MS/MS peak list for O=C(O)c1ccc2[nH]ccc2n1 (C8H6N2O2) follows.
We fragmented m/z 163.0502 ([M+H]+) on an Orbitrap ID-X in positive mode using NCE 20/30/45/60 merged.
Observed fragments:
135.0550	100	C7H7N2O+
163.0503	82	C8H7N2O2+
117.0444	65	C7H5N2+
90.0336	17
63.0227	8
145.0397	4	C8H5N2O+
